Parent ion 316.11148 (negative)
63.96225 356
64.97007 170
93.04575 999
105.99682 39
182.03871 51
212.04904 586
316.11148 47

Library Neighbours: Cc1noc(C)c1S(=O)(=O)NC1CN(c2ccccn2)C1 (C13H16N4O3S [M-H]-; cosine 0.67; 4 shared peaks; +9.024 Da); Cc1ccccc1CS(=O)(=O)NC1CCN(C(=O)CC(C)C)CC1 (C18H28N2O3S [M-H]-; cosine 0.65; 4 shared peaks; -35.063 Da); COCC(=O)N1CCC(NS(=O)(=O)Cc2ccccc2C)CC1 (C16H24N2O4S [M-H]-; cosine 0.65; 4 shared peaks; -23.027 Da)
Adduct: [M-H]-
Formula: C16H19N3O2S
Fragments: 212.04904 C8H10N3O2S-, 182.03871 C7H8N3OS-, 93.04575 C5H5N2-, 64.97007 HO2S-, 63.96225 O2S-
Smiles: O=S(=O)(CCc1ccccc1)NC1CN(c2ccccn2)C1
Instrument: Orbitrap ID-X, MSn scans merged into one pseudo-MS2
Collision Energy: stepped or merged NCE 15/20/40/60
